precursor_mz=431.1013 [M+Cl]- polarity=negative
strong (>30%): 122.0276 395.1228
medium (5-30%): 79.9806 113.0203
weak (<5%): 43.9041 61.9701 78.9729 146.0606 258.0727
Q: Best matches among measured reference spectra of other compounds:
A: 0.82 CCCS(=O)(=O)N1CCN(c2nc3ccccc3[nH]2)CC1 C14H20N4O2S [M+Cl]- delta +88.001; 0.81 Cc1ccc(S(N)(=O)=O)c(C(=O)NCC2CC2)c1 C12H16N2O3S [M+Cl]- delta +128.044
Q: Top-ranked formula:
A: C19H22F2N2O3S
Q: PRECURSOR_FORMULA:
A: C19H22ClF2N2O3S-
Q: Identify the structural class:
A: Benzenoids > Benzene and substituted derivatives > Anilides
Q: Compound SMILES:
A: Fc1cc(F)cc(C(=O)Nc2ccc(C(C)CNS(=O)(=O)C(C)C)cc2)c1
Q: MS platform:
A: Orbitrap ID-X
Q: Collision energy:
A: NCE 15/20/60 merged
